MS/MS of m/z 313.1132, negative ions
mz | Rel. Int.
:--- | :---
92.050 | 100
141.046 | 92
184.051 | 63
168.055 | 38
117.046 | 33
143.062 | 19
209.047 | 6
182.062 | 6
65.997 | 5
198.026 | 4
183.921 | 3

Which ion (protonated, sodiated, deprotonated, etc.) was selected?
[M-H]-
Best-fit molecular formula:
C16H18N4OS
What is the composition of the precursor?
C16H17N4OS-
SMILES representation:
CC(C)C(C)Sc1nc2c(cnn2-c2ccccc2)c(=O)[nH]1
What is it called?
6-[(3-methylbutan-2-yl)sulfanyl]-1-phenyl-1H,4H,5H-pyrazolo[3,4-d]pyrimidin-4-one
Instrument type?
Bruker timsTOF Pro 2
CE:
60 eV
CCS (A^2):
178.6
